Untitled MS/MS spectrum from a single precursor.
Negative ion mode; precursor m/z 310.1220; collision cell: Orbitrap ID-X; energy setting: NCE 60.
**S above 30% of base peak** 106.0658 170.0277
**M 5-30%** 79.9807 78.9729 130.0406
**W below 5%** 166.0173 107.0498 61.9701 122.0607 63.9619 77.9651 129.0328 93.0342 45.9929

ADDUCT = [M-H]-
NEUTRAL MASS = 311.1304
PRECURSOR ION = C14H20N3O3S-
FRAGMENTS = 170.0277 C7H8NO2S-, 79.9807 H2NO2S-, 78.9729 HNO2S-
FORMULA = C14H21N3O3S
RDBE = 6
CLASS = Benzene and substituted derivatives / Benzenesulfonamides
GROUPS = sulfonamide, urea, benzene ring
SMILES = Cc1ccc(S(=O)(=O)NC(=O)NN2CCCCCC2)cc1
NAME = tolazamide
